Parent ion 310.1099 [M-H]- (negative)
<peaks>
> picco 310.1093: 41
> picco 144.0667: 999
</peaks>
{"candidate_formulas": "C15H18FNO5 (+0.9 ppm), C8H18FN7O3S (-1.3 ppm), C15H21NO4S (-6.3 ppm); 39 CHNOPSFCl formulas within 10 ppm", "formula": "C15H18FNO5", "smiles": "COc1ccc(CC(=O)N2CC(C)OC(C(=O)O)C2)cc1F", "instrument": "Bruker timsTOF Pro 2", "collision_energy": "20 eV", "ccs": "174.9"}
